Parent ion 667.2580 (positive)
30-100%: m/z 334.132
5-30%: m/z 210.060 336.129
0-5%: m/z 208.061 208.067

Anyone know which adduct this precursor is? [2M+H]+. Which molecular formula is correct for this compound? C17H20ClN3O2. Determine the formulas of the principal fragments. 334.132 C17H21ClN3O2+. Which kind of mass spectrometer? Bruker timsTOF Pro 2. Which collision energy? stepped 20/40/60 eV. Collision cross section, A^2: 242.8.
